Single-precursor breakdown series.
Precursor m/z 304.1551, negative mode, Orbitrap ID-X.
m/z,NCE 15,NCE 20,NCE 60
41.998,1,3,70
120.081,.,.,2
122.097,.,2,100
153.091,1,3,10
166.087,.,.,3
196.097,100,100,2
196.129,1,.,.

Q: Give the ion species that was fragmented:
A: [M-H]-
Q: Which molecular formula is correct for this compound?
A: C17H23NO4
Q: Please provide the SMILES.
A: O=C(NC(CC1CCCCC1)C(=O)O)OCc1ccccc1
